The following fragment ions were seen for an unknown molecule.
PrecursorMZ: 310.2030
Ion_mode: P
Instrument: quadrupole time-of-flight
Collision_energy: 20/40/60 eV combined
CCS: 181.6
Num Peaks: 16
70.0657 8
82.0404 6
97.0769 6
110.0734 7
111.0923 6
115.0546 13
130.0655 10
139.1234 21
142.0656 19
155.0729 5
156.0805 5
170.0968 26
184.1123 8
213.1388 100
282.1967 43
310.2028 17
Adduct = [M+H]+
Formula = C18H23N5
Smiles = CCn1nncc1CN1CCC(c2c[nH]c3ccccc23)CC1
